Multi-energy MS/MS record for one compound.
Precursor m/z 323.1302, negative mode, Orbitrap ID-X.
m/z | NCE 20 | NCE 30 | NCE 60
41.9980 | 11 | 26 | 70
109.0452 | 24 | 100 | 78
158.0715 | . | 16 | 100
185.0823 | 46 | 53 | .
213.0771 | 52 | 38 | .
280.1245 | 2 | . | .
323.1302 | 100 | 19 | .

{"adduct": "[M-H]-", "fragments": "213.0771 C11H9N4O-; 185.0823 C10H9N4-; 109.0452 C7H6F-; 41.9980 CNO-", "formula": "C18H17FN4O", "smiles": "n1(C)nccc1-c1cncc(CNC(=O)Cc2ccc(F)cc2)c1"}
